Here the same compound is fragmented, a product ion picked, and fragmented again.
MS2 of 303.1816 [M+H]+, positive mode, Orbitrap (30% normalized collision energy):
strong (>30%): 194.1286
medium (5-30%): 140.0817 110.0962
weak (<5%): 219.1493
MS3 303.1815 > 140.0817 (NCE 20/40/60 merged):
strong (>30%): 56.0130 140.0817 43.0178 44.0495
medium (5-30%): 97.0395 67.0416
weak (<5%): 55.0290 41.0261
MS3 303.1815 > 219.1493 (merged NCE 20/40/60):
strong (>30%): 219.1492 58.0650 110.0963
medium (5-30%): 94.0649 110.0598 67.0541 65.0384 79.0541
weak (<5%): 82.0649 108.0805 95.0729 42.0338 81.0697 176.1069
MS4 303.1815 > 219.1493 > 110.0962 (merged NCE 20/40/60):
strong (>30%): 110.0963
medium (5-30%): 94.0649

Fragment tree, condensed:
C16H23N4O2+ -(C10H13NO)-> C6H10N3O+
C16H23N4O2+ -(C3H4N2O)-> C13H19N2O+ -(C6H7NO)-> C7H12N+
1. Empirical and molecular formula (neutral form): C16H22N4O2
2. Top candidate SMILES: Cc1cccc(OCC2CCCN(Cc3noc(C)n3)C2)n1
